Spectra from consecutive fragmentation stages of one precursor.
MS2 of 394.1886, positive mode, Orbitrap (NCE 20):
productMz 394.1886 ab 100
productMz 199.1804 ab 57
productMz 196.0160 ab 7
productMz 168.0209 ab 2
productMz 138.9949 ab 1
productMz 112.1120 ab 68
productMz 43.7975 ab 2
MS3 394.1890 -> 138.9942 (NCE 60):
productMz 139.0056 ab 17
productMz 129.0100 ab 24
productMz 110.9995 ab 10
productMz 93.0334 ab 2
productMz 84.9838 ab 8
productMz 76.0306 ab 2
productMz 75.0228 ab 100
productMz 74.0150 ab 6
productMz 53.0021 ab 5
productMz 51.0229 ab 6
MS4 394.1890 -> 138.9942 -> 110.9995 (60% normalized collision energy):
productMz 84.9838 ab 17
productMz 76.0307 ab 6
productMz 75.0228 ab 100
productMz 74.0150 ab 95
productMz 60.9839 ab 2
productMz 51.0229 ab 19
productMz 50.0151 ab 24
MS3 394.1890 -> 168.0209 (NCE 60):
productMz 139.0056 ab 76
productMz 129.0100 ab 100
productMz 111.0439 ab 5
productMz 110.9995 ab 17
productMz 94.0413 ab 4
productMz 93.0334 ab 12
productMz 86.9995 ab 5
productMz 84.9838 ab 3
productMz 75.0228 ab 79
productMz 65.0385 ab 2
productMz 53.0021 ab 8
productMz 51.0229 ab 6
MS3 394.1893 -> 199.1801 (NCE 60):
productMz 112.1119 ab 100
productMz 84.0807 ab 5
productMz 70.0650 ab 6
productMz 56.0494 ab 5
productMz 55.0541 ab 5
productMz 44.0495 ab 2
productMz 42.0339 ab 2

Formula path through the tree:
C20H29ClN3O3+ -(C13H25N3O2)-> C7H4ClO+ -(CO)-> C6H4Cl+
C20H29ClN3O3+ -(C12H22N2O2)-> C8H7ClNO+
C20H29ClN3O3+ -(C9H6ClNO2)-> C11H23N2O+
{"adduct": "[M+H]+", "formula": "C20H28ClN3O3", "smiles": "O=C(NCC(=O)N1CCC(CCN2CCOCC2)CC1)c1cccc(Cl)c1"}
